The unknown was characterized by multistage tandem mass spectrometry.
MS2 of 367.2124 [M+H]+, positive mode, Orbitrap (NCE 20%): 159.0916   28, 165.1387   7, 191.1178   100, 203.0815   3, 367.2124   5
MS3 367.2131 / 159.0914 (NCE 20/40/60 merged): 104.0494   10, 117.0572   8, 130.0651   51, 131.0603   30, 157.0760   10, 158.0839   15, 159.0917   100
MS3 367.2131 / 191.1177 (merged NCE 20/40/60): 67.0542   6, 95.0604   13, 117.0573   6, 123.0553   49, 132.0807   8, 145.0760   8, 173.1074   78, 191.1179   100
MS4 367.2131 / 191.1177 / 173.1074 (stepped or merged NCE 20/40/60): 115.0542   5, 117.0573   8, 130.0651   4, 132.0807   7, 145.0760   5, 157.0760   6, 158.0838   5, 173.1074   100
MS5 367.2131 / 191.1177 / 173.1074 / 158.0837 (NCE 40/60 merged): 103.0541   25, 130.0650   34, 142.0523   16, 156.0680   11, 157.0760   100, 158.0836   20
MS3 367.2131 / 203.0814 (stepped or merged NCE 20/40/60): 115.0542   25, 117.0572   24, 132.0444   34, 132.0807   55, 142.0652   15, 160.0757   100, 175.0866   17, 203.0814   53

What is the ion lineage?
C21H27N4O2+, minus C11H16N2O2 gives C10H11N2+
C21H27N4O2+, minus C10H12N2O gives C11H15N2O+, minus H2O gives C11H13N2+, minus CH3 gives C10H10N2+
C21H27N4O2+, minus C10H16N2 gives C11H11N2O2+
- Formula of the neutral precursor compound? C21H26N4O2
- 2D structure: Cn1cc(C(=O)NCCC2C(=O)Nc3ccccc32)c(C2CCCCC2)n1
